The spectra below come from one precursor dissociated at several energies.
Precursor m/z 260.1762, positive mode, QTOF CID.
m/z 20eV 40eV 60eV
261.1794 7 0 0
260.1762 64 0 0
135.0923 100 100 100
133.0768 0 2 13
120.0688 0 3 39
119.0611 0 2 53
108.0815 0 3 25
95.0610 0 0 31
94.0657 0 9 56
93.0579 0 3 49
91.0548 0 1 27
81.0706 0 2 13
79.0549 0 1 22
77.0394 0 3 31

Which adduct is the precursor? [M+H]+
Fragment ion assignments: 135.0923 C8H11N2+, 133.0768 C8H9N2+, 120.0688 C7H8N2+, 119.0611 C7H7N2+, 108.0815 C7H10N+, 95.0610 C5H7N2+, 94.0657 C6H8N+, 93.0579 C6H7N+
Best-fit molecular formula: C15H21N3O
Structure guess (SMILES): Cn1ncc2c1CCCC2NC(=O)C1CC=CCC1
